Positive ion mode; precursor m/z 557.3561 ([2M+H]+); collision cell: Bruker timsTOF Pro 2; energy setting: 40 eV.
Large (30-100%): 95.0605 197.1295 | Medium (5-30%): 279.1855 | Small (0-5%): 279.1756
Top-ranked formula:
C14H22N4O2
How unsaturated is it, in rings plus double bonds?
6
Compound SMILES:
CC(C)N(Cc1cnn(C)c1)C(=O)C1CC(=O)N(C)C1
